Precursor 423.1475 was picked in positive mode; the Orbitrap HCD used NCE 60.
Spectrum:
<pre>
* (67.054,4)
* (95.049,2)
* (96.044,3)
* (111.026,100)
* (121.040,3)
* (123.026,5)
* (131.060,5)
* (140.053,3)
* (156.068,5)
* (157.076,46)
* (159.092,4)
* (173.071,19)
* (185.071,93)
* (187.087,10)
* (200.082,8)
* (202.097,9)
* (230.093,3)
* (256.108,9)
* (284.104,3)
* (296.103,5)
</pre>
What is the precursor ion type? [M+H]+. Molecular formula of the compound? C22H22N4O3S. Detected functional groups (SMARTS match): amide; lactam; pyridine; thiophene; pyrimidine. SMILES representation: O=C1CC(C(=O)N2CCc3nc4ccccn4c(=O)c3C2)CN1CCc1cccs1.
